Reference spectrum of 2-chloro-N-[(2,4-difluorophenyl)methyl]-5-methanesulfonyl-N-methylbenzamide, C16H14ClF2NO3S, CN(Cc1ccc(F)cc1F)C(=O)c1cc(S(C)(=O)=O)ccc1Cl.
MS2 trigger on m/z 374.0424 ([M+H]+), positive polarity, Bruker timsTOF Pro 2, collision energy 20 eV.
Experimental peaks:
{"mz_array": [127.036,216.972,230.004,260.015,374.043],
 "intensity_array": [999,228,37,55,697],
 "annotation": ["C7H5F2+","C8H6ClO3S+","C9H9ClNO2S+","C10H11ClNO3S+","C16H15ClF2NO3S+"]}
CCS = 182.7
